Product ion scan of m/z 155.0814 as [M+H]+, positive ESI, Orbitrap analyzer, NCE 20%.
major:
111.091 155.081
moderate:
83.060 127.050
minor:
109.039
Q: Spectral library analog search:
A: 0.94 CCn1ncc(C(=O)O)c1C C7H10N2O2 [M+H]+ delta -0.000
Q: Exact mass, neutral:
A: 154.0742
Q: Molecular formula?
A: C7H10N2O2
Q: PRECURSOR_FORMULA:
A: C7H11N2O2+
Q: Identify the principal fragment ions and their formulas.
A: 127.050 C5H7N2O2+, 111.091 C6H11N2+, 83.060 C4H7N2+
Q: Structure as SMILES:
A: CCn1cc(C(=O)O)c(C)n1
